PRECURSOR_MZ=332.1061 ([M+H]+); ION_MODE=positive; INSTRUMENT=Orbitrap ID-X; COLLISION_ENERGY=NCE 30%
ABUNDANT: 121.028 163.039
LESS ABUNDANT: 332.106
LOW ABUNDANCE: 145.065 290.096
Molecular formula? C16H17N3O3S. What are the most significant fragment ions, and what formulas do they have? 163.039 C9H7O3+; 121.028 C7H5O2+. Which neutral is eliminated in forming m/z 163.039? C7H11N3S. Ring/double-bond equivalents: 10. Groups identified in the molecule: ester, amide, benzene ring. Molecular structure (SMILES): CC(=O)Oc1cccc(C(=O)Nc2nnc(C3CCCC3)s2)c1.
